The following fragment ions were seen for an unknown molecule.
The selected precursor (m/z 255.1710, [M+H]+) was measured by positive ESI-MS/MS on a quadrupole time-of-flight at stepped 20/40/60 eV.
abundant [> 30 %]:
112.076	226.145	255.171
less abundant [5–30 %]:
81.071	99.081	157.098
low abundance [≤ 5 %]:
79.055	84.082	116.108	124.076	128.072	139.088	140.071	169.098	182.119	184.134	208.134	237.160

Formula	C13H22N2O3
Rdbe	4
Smiles	C1CC(NC(=O)C2(C)CCC(=O)NC2)CCCO1
